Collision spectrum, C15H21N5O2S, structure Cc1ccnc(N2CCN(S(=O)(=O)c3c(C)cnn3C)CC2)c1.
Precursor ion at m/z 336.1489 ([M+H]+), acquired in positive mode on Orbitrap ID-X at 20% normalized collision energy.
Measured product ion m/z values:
tall, over 30%: 336.1487 | medium, 5 to 30%: 109.0758, 176.1182, 240.0800
